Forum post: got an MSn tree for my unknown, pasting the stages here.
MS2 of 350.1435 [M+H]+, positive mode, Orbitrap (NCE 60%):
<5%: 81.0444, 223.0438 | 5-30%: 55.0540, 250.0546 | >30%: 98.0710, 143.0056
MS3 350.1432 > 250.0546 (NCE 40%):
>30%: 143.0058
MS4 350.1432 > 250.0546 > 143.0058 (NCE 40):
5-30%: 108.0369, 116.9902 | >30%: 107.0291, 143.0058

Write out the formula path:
C18H22ClFN3O+ -(C6H12O)-> C12H10ClFN3+ -(C5H5N3)-> C7H5ClF+
1. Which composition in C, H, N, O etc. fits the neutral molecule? C18H21ClFN3O
2. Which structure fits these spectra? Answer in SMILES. Cc1cc(NC(=O)Cc2ccc(F)c(Cl)c2)n(C2CCCCC2)n1
